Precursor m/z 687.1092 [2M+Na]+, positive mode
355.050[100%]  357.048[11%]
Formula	C13H17ClN2O4S
Rdbe	6
Instrument	Bruker timsTOF Pro 2
Collision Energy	20/40/60 eV combined
Ccs	256.6
